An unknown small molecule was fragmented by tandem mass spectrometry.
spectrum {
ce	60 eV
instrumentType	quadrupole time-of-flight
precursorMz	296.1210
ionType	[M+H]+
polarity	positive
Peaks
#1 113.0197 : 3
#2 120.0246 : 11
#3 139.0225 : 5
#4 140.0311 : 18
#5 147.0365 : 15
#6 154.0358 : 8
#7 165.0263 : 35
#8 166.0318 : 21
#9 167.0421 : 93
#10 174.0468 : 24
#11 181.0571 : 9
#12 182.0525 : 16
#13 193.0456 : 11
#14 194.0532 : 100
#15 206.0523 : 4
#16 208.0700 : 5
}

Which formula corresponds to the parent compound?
C14H15F2N3O2
2D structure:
c1(N2CCC(O)C(CO)C2)ncnc2c(F)c(F)ccc12
